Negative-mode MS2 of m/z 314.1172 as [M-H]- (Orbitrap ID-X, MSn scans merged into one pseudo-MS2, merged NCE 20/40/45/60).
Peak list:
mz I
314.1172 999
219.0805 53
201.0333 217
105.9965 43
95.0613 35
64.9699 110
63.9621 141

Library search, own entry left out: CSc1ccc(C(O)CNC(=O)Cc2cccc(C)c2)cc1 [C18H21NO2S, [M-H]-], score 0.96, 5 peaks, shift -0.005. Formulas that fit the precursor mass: C11H23F2N3OS2 (-1.9 ppm), C13H21N3O4S (-2.5 ppm), C12H24F2NO2PS (+3.6 ppm), C13H18F5NO2 (-4.1 ppm); 23 CHNOPSFCl formulas within 5 ppm. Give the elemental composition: C13H21N3O4S. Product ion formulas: 201.0333 C7H9N2O3S-; 64.9699 HO2S-; 63.9621 O2S-. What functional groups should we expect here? tertiary amine, sulfonamide. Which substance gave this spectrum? 3,5-Dimethyl-N-[1-(oxan-4-yl)azetidin-3-yl]-1,2-oxazole-4-sulfonamide. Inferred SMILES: C1COCCC1N1CC(NS(=O)(=O)c2c(C)noc2C)C1.
